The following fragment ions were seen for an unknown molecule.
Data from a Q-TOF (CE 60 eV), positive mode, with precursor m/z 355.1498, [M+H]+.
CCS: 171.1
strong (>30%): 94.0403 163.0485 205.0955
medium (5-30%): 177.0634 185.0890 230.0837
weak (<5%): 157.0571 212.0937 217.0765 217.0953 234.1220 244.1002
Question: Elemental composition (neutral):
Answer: C15H17F3N6O
Question: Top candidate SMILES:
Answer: Cn1cc(C(F)(F)F)nc1C1CCCN(C(=O)c2nccnc2N)C1
Question: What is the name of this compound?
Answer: 3-{3-[1-methyl-4-(trifluoromethyl)-1H-imidazol-2-yl]piperidine-1-carbonyl}pyrazin-2-amine
